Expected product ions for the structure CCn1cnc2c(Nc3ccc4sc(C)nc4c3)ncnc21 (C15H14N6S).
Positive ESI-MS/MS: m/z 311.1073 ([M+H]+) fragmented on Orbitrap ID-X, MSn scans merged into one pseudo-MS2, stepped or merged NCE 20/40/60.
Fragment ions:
63.023=292; 77.038=96 (C6H5+); 78.034=104; 80.049=145; 96.003=153; 105.045=255; 106.995=154; 119.060=111; 121.011=223; 122.006=154; 123.014=426; 146.071=578; 148.021=471 (C8H6NS+); 149.017=303 (C7H5N2S+); 164.040=689 (C8H8N2S+); 165.048=244 (C8H9N2S+); 190.043=920; 256.065=196; 283.076=1000 (C13H11N6S+); 311.108=602 (C15H15N6S+)
